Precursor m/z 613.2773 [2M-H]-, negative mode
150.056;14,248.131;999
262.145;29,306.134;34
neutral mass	307.1420
formula	C16H21NO5
fragments	306.134 C16H20NO5-; 248.131 C14H18NO3-
smiles	CC1(C)OCCC1CNC(=O)c1cccc(OCC(=O)O)c1
instrument	Bruker timsTOF Pro 2
collision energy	60 eV
ccs	237.0
